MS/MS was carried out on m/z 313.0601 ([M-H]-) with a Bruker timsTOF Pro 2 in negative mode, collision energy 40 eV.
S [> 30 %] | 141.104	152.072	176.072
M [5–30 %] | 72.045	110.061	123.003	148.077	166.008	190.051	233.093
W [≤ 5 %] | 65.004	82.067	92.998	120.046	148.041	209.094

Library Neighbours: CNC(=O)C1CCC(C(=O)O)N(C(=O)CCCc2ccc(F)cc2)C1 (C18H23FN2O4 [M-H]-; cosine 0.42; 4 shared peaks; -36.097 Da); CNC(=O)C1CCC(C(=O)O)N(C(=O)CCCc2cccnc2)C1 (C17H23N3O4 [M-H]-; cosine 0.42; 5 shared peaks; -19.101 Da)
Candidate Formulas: C13H15ClN2O5 (+1.4 ppm), C12H15N2O6P (+1.9 ppm), C11H14N4O5S (-3.5 ppm), C11H11F5N2O3 (-5.1 ppm); 72 CHNOPSFCl formulas within 10 ppm
Formula: C13H15ClN2O5
Smiles: C(=O)(O)C1CCC(C(=O)NC)CN1C(=O)c1ccc(Cl)o1
